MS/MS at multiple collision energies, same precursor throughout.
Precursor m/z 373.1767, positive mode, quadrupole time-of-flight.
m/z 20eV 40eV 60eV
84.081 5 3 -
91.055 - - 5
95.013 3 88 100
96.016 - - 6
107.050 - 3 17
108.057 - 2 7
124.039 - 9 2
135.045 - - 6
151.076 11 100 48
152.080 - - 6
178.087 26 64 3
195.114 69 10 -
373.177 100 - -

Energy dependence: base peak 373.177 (C20H25N2O5+) at low CE -> 95.013 (C5H3O2+) at high CE.
1. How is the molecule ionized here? [M+H]+
2. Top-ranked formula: C20H24N2O5
3. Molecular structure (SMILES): COc1ccc(CC(=O)NC2CCN(C(=O)c3ccoc3)CC2)cc1OC
